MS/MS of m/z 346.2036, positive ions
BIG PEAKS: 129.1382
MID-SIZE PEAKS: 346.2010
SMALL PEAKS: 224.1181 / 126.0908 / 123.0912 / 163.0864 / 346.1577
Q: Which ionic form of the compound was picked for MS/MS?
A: [M+H]+
Q: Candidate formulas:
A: C18H24FN5O (-0.5 ppm), C20H28ClN3 (-2.5 ppm), C21H23N5 (+2.8 ppm), C17H28FNO5 (+3.4 ppm), C15H25F2N5O2 (-3.8 ppm); 13 CHNOPSFCl formulas within 5 ppm
Q: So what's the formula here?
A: C18H24FN5O
Q: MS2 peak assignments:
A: 129.1382 C7H17N2+; 126.0908 C7H12NO+
Q: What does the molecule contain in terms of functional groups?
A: tertiary amine, urea, benzene ring, pyrazole, aryl fluoride
Q: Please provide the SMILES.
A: CCN1CCCN(C(=O)Nc2cnn(-c3ccccc3F)c2C)CC1
Q: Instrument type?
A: Orbitrap ID-X
Q: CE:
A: 20% (normalized)
